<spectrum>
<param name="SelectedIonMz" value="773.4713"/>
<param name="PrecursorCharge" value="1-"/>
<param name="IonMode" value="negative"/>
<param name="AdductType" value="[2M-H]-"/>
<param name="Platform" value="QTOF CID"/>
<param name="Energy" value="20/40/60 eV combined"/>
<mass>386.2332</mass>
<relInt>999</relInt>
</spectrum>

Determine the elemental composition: C19H29N7O2
Compound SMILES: C1CN(C(=O)c2c3c(nn2C)C(C)OC(C)C3)CCC1c1nc(N(C)C)n[nH]1
